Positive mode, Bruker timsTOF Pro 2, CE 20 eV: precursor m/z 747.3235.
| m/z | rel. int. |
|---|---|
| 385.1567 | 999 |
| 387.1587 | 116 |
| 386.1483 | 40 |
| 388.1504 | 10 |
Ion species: [2M+Na]+
Anyone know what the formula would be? C19H26N2O3S
Assign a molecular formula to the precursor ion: C38H52N4NaO6S2+
RDBE: 8
